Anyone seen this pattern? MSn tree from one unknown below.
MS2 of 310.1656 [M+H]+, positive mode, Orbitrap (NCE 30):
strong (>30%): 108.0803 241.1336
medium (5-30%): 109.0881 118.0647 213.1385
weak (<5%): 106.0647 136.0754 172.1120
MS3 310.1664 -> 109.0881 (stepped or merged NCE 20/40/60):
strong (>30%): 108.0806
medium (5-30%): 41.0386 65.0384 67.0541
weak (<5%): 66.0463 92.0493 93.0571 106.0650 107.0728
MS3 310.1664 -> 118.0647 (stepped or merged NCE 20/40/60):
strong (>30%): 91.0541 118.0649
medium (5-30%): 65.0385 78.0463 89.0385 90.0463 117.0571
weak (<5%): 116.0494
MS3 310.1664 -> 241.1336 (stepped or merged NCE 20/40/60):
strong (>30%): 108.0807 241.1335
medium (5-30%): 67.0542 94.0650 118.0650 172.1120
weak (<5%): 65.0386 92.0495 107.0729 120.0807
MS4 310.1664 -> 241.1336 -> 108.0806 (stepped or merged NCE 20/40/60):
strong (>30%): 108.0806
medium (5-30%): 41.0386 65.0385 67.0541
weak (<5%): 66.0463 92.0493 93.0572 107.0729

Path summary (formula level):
C17H20N5O+ -(C10H9N4O)-> C7H11N+
C17H20N5O+ -(C9H12N4O)-> C8H8N+
C17H20N5O+ -(C2H3N3)-> C15H17N2O+ -(C8H7NO)-> C7H10N+
- Suggest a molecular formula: C17H19N5O
- Report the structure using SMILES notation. Cc1ccc(C)n1CC(=O)Nc1ccc(Cn2cncn2)cc1
- Proposed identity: 2-(2,5-dimethyl-1H-pyrrol-1-yl)-N-[4-(1H-1,2,4-triazol-1-ylmethyl)phenyl]acetamide
